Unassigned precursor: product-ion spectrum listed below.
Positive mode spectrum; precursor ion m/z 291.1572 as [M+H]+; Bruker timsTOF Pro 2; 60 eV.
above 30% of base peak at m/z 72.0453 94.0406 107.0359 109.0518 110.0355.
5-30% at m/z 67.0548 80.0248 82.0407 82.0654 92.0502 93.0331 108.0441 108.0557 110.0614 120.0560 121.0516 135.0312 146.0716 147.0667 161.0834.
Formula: C13H18N6O2
Smiles: CN(C)C(=O)N1CCC(c2nc(-c3ncc[nH]3)no2)CC1
